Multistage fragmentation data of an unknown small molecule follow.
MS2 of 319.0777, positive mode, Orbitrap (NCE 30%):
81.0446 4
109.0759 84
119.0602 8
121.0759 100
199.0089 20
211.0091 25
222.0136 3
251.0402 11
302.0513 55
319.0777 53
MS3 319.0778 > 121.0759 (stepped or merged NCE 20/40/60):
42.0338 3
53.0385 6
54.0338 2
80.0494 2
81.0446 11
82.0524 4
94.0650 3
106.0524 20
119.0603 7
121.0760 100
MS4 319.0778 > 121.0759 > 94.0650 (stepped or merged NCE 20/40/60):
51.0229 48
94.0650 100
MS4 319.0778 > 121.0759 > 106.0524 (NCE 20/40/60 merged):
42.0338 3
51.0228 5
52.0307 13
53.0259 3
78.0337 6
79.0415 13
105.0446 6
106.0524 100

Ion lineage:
C15H16ClN4S+ -(C8H7ClN2S)-> C7H9N2+ -(CHN)-> C6H8N+
C15H16ClN4S+ -(C8H7ClN2S)-> C7H9N2+ -(CH3)-> C6H6N2+
1. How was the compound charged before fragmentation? [M+H]+
2. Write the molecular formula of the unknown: C15H15ClN4S
3. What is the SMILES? Cc1ccc(Cl)c2sc(N3CC(Cn4ccnc4)C3)nc12
